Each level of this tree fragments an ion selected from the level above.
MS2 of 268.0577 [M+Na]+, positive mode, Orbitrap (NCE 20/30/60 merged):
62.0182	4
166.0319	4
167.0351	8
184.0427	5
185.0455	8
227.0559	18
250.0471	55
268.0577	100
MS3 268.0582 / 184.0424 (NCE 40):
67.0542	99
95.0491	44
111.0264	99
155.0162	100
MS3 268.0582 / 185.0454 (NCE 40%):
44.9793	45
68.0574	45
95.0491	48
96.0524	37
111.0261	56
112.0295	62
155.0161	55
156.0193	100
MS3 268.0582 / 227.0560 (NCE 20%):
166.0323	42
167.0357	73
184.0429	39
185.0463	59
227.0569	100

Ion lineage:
C13H11NNaO4+, minus C2HO gives C11H10NNaO3+
Question: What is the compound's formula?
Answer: C13H11NO4
Question: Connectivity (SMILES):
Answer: COc1ccccc1-c1ccc(C(=O)O)c(=O)[nH]1
